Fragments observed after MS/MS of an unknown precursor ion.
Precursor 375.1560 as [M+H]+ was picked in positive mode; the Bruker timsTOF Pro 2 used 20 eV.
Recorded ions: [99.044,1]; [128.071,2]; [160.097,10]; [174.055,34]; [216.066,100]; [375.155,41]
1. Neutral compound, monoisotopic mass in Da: 374.1478
2. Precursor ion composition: C19H23N2O6+
3. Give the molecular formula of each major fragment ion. 216.066 C12H10NO3+; 174.055 C10H8NO2+; 160.097 C7H14NO3+
4. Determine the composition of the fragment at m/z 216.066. C12H10NO3+
5. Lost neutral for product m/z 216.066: C7H13NO3
6. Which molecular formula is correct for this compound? C19H22N2O6
7. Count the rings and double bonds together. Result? 10
8. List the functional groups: ester; amide; imide; methoxy; benzene ring; morpholine
9. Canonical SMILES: C(=O)(CC1CN(C(=O)CCN2C(=O)c3ccc(C)cc3C2=O)CCO1)OC
